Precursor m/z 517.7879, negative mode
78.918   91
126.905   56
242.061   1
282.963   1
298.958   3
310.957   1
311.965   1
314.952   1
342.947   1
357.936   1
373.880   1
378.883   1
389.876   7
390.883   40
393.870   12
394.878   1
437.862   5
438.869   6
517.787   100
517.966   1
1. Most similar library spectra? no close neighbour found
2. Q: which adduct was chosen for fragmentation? [M-H]-
3. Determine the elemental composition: C15H8Br2INO2
4. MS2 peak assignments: 438.869 C15H7BrINO2-; 437.862 C15H6BrINO2-; 393.870 C14H6BrIN-; 390.883 C15H7Br2NO2-; 389.876 C15H6Br2NO2-; 126.905 I-; 78.918 Br-
5. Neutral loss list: Br (a bromine radical) to 438.869, BrH (hydrogen bromide) to 437.862, I (an iodine radical) to 390.883, HI (hydrogen iodide) to 389.876
6. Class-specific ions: 126.905 = iodide, 78.918 = bromide
7. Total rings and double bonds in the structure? 11
8. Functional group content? lactam; phenol; benzene ring; aryl bromide
9. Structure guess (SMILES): O=C1Nc2ccc(I)cc2C1=Cc1cc(Br)c(O)c(Br)c1
10. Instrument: Orbitrap ID-X, MSn scans merged into one pseudo-MS2
11. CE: NCE 20/40/45/60 merged
